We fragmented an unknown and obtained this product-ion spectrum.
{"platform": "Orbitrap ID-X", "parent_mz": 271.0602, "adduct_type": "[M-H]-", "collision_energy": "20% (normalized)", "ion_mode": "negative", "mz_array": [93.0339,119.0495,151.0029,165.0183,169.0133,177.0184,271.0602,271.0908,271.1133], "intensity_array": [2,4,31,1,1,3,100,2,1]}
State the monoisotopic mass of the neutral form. 272.0685
Write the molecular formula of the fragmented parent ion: C15H11O5-
Peak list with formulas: 177.0184 C9H5O4-; 151.0029 C7H3O4-; 119.0495 C8H7O-
What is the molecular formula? C15H12O5
Which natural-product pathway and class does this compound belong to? Shikimates and Phenylpropanoids; Flavonoids
Proposed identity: naringenin chalcone
Structure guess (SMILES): O=C(C=Cc1ccc(O)cc1)c1c(O)cc(O)cc1O
